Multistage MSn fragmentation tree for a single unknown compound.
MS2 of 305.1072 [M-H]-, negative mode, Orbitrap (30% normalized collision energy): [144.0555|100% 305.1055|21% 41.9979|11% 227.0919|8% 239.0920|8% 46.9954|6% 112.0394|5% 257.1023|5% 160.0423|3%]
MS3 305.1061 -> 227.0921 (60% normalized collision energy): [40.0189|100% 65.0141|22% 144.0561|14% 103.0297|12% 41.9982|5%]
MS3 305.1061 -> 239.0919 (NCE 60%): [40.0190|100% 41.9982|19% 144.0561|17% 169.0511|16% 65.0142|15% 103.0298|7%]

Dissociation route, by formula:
C14H17N4O2S- -(C2H6OS)-> C12H11N4O-
Formula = C14H18N4O2S
Smiles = CSCCC(CO)NC(=O)c1cc(-c2ccccn2)n[nH]1
